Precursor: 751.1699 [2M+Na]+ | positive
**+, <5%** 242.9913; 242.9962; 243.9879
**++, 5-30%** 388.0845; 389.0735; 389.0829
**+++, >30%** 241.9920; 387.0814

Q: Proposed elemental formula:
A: C17H20N2O3S2
Q: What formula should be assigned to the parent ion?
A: C34H40N4NaO6S4+
Q: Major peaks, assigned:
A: 241.9920 C7H9NNaO3S2+
Q: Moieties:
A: amide, aniline nitrogen, sulfonamide, benzene ring, thiophene
Q: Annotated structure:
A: CCc1cccc2c1N(S(=O)(=O)c1ccc(CNC(C)=O)s1)CC2
Q: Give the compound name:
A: N-({5-[(7-ethyl-2,3-dihydro-1H-indol-1-yl)sulfonyl]thiophen-2-yl}methyl)acetamide
Q: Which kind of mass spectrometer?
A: Bruker timsTOF Pro 2
Q: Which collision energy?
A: 20/40/60 eV combined
Q: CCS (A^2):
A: 254.6
